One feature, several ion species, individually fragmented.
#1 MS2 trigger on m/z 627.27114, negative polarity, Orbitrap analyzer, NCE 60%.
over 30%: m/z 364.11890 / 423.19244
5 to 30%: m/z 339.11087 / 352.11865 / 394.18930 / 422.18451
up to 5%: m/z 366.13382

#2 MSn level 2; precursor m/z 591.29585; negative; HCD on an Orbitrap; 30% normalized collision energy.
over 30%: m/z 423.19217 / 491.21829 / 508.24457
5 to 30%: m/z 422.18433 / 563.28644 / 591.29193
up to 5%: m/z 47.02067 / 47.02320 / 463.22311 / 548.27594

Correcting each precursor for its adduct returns 592.3017 from 627.27114 as [M+Cl]-; 592.3031 from 591.29585 as [M-H]-.
1. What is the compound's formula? C32H36N10O2
2. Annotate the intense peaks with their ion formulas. from the [M+Cl]- precursor, 423.19244 C25H23N6O-, 364.11890 C22H14N5O-, 352.11865 C21H14N5O-
3. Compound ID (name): Targapremir-210
4. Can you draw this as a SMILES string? CN1CCN(c2ccc3nc(-c4ccc5nc(-c6cccc(OCCCC(=O)NCCCN=[N+]=[N-])c6)[nH]c5c4)[nH]c3c2)CC1
